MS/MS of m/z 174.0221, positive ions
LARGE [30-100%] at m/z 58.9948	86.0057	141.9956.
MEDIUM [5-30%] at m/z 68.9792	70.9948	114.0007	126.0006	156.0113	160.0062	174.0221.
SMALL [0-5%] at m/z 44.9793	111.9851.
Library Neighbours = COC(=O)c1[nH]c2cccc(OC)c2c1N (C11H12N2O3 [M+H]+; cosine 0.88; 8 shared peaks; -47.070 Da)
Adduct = [M+H]+
Formula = C6H7NO3S
Precursor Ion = C6H8NO3S+
Neutral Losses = CH4O (methanol) to 141.9956
Smiles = COCc1ncsc1C(=O)O
Instrument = Orbitrap ID-X, MSn scans merged into one pseudo-MS2
Collision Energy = NCE 15/20/40/60 merged
